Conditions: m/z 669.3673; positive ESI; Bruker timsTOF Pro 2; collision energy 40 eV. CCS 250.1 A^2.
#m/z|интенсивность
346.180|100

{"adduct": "[2M+Na]+", "formula": "C21H25NO2"}
